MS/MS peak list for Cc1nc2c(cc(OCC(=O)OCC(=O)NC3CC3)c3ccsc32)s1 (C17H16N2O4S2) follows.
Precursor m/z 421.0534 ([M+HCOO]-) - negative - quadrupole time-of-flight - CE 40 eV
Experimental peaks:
strong (>30%): 219.9901 [C10H6NOS2-]
medium (5-30%): 114.0555 [C5H8NO2-] 203.9941 259.9830 [C12H6NO2S2-]
weak (<5%): 232.0015 259.9915
Collision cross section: 200.9
